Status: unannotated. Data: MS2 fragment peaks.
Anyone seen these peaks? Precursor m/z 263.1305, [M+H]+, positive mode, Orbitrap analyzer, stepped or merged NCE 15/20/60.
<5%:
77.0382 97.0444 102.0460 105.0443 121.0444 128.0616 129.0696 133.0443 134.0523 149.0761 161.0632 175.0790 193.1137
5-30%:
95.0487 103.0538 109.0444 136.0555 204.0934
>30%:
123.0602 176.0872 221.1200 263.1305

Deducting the [M+H]+ adduct from the precursor gives 263.1305 - 1.0073 = 262.1232 Da.
Candidates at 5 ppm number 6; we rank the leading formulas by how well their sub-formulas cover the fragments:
C13H15FN4O +0.9 ppm, 100%
C10H16F2N4O2 -3.5 ppm, 87%
C5H17ClF2N8 -0.2 ppm, 43%
C12H22O4S -2.5 ppm, 23%
C15H19ClN2 -1.7 ppm, 12%
Fragment-based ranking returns C13H15FN4O; error = +0.9 ppm, RDBE = 8.
Major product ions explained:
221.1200 C11H14FN4+, loss of ketene (C2H2O)
204.0934 C11H11FN3+, loss of C2H5NO
123.0602 C8H8F+, loss of C5H8N4O
109.0444 C7H6F+, loss of C6H10N4O; fluorobenzyl
103.0538 C8H7+, loss of C5H9FN4O
These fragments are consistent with N-({1-[(2-fluoro-5-methylphenyl)methyl]-1H-1,2,3-triazol-4-yl}methyl)acetamide, C13H15FN4O (c1(CNC(C)=O)cn(Cc2cc(C)ccc2F)nn1).
